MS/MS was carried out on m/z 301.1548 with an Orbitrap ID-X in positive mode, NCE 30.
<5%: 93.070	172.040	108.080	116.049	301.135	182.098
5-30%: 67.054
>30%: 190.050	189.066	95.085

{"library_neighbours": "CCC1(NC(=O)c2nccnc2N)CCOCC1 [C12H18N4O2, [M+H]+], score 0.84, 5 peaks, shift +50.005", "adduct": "[M+H]+", "candidate_formulas": "C17H20N2O3 (+0.4 ppm), C10H20N8OS (-1.8 ppm), C11H21N6O2P (+3.9 ppm); 16 CHNOPSFCl formulas within 5 ppm", "formula": "C17H20N2O3", "fragments": "190.050 C10H8NO3+, 189.066 C10H9N2O2+, 95.085 C7H11+", "smiles": "O=C(NC1CCC(CO)CC1)c1coc(-c2ccccc2)n1"}
